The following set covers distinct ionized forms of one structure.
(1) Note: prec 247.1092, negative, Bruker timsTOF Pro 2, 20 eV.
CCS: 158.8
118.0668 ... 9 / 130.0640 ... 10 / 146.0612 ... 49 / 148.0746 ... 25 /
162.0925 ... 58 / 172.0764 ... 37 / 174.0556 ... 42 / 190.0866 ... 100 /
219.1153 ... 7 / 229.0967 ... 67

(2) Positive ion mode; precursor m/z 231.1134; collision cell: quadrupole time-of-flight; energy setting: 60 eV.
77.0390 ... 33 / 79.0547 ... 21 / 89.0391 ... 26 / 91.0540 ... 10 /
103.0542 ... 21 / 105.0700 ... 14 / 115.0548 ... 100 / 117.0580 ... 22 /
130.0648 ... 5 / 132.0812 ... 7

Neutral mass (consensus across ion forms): 248.1165 from 247.1092 as [M-H]-, 248.1167 from 231.1134 as [M+H-H2O]+
1. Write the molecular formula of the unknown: C13H16N2O3
2. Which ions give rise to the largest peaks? from the [M-H]- precursor, 229.0967 C13H13N2O2-, 190.0866 C11H12NO2-, 174.0556 C10H8NO2-, 162.0925 C10H12NO-, 146.0612 C9H8NO-
3. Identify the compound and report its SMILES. CNC(=O)CC(=O)NC1c2ccccc2CC1O
